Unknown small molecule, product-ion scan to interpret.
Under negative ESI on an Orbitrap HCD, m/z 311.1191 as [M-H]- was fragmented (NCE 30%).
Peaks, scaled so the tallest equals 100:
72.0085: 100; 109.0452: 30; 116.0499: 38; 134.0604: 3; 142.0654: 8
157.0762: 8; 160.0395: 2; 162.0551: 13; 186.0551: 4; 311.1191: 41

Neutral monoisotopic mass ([M-H]-): 311.1191 + 1.0073 = 312.1264 Da
Candidates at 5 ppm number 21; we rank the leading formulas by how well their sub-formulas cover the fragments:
C18H17FN2O2 -3.3 ppm, 100%
C13H20N4O3S +2.5 ppm, 85%
C8H15F3N8O2 -2.0 ppm, 81%
C9H19F2N6O2P -3.7 ppm, 74%
C10H21FN4O4S -1.2 ppm, 65%
m/z 109.0452 is explained by C18H17FN2O2 as C7H6F-; no subformula of C13H20N4O3S matches it.
Top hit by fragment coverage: C18H17FN2O2 [-3.3 ppm, RDBE 11]
Which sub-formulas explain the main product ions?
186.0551 C11H8NO2-, loss of C7H8FN
162.0551 C9H8NO2-, loss of C9H8FN
157.0762 C10H9N2-, loss of C8H7FO2
142.0654 C10H8N-, loss of C8H8FNO2
116.0499 C8H6N-, loss of C10H10FNO2
109.0452 C7H6F-, loss of C11H10N2O2
72.0085 C2H2NO2-, loss of C16H14FN
The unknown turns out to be N-(2-fluorobenzyl)tryptophan; its formula is C18H17FN2O2 and its SMILES is O=C(O)C(Cc1c[nH]c2ccccc12)NCc1ccccc1F.
